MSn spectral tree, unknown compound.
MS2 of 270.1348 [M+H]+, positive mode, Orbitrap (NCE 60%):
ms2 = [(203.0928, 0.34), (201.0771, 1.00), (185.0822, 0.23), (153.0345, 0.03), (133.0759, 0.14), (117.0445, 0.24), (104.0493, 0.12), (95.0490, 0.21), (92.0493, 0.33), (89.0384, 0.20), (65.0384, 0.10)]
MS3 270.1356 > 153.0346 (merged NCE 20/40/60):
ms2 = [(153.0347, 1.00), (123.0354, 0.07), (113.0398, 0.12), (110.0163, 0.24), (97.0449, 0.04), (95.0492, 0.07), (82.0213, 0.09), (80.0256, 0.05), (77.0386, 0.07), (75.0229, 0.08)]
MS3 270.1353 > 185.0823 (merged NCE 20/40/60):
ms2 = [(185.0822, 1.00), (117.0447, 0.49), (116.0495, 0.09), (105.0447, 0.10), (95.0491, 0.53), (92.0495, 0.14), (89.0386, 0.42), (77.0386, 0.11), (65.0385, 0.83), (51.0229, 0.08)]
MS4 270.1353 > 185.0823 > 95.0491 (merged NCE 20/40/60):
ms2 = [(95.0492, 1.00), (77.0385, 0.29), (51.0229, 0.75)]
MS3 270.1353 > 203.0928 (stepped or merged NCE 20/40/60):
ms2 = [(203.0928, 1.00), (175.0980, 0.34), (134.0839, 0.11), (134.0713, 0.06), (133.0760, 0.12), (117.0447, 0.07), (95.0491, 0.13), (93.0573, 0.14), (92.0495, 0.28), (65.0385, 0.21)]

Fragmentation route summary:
C14H16N5O+ -(C4H7NO)-> C10H9N4+
C14H16N5O+ -(C4H5N)-> C10H11N4O+
Candidate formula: C14H15N5O
Candidate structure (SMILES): Cc1nc(NC(=O)C(C)(C)C#N)nn1-c1ccccc1
